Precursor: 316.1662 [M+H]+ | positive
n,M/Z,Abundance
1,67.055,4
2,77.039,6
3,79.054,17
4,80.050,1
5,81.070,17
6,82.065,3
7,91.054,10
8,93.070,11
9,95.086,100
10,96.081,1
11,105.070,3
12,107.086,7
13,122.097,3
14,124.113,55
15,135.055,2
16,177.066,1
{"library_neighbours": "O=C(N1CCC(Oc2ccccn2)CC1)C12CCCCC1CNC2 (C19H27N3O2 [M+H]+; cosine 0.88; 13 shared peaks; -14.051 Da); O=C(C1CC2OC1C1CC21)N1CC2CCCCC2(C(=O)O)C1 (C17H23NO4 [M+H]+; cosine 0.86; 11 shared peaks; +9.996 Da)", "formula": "C17H21N3O3", "precursor_ion": "C17H22N3O3+", "fragments": "124.113 C8H14N+, 95.086 C7H11+, 93.070 C7H9+, 81.070 C6H9+, 79.054 C6H7+", "smiles": "O=C1COc2cc(NC(=O)C34CCCCC3CNC4)ccc2N1", "instrument": "Bruker timsTOF Pro 2", "collision_energy": "60 eV", "ccs": "184.1"}
